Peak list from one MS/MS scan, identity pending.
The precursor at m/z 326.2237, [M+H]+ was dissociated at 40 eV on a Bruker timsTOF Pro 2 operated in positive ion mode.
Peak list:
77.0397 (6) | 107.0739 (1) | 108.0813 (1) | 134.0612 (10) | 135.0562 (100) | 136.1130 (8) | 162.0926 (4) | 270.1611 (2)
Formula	C20H27N3O
Smiles	CCN(C(=O)c1cc(C2CC2)n(C(C)(C)C)n1)c1ccccc1C
